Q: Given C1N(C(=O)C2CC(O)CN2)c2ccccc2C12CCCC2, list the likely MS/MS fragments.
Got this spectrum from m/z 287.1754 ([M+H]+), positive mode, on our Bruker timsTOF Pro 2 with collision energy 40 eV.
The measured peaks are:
# 30-100%
86.060 [C4H8NO+] / 68.050 [C4H6N+]
# 5-30%
174.128 [C12H16N+] / 106.065 [C7H8N+]
Collision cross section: 171.8
